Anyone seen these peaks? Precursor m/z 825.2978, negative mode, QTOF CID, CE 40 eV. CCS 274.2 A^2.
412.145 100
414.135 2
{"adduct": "[2M-H]-", "formula": "C20H23N5O3S", "rdbe": "12"}
